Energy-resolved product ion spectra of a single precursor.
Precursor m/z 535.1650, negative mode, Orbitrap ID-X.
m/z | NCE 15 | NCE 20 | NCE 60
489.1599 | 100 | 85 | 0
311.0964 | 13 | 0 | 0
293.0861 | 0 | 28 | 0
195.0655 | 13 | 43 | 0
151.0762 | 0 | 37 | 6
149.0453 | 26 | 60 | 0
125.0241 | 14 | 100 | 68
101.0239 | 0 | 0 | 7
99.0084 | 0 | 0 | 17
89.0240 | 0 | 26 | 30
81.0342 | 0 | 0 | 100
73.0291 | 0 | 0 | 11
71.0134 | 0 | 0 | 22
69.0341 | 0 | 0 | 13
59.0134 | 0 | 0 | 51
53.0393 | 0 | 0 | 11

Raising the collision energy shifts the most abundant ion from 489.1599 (C21H29O13-) to 81.0342 (C5H5O-).
Name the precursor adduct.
[M+HCOO]-
Assign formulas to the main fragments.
489.1599 C21H29O13-, 311.0964 C11H19O10-, 293.0861 C11H17O9-, 195.0655 C10H11O4-, 151.0762 C9H11O2-, 149.0453 C5H9O5-, 125.0241 C6H5O3-, 99.0084 C4H3O3-
Give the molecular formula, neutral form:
C21H30O13
Elucidated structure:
C12=COC(OC3OC(COC4OCC(O)(CO)C4O)C(O)C(O)C3O)C(C=C)C1CCOC2=O
Name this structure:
6'-O-beta-D-Apiofuranosylsweroside
Source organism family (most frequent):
Caprifoliaceae
